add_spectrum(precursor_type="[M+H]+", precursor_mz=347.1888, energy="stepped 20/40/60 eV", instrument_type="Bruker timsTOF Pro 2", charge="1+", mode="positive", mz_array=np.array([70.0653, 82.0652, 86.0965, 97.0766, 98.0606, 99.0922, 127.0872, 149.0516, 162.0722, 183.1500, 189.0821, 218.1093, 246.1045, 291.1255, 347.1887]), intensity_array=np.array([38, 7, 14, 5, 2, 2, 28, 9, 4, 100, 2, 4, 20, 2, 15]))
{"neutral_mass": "346.1805", "fragments": "246.1045 C13H13FN3O+, 183.1500 C10H19N2O+, 149.0516 C8H6FN2+, 127.0872 C6H11N2O+, 97.0766 C5H9N2+, 86.0965 C5H12N+, 82.0652 C5H8N+, 70.0653 C4H8N+", "formula": "C18H23FN4O2", "smiles": "CC(C)(C)NC(=O)C1CCCN1Cc1nc(-c2ccccc2F)no1"}
